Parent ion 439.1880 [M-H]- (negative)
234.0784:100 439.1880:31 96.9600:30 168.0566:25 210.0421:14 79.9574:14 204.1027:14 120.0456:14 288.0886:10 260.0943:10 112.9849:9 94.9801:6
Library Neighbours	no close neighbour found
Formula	C25H24N6O2
Smiles	CCOc1cccc(CNC(=O)CCc2nnc3c4cc(-c5ccccc5)nn4ccn23)c1
Instrument	Orbitrap ID-X, MSn scans merged into one pseudo-MS2
Collision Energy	stepped or merged NCE 20/40/45/60
